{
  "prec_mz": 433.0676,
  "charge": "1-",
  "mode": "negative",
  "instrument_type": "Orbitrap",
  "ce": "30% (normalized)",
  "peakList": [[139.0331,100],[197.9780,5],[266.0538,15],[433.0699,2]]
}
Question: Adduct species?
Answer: [M-H]-
Question: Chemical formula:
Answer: C18H19ClN6OS2
Question: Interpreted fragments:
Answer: 266.0538 C10H12N5S2-; 197.9780 C8H5ClNOS-; 139.0331 C6H7N2S-
Question: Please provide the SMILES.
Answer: Cc1cc(C)nc(SCc2nnc(SCC(=O)Nc3cccc(Cl)c3)n2C)n1
